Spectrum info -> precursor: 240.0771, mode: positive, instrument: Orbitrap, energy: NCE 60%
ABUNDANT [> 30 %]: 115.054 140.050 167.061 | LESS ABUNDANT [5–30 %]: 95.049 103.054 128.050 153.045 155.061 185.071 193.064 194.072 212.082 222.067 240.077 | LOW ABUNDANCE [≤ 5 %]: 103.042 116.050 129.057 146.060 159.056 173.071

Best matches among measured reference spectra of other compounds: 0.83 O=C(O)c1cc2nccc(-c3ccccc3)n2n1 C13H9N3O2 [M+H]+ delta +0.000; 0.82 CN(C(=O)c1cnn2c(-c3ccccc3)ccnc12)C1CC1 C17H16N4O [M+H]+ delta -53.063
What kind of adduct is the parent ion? [M+H]+
If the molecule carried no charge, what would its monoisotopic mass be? 239.0695
Formula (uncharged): C13H9N3O2
Losses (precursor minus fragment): H2O (water) to 222.067, CO (carbon monoxide) to 212.082, CH2O2 (formic acid (or H2O + CO)) to 194.072
Number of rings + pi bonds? 11
Functional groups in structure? carboxylic acid, benzene ring, pyrazole, pyrimidine
Molecular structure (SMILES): c12nccc(-c3ccccc3)n1ncc2C(=O)O
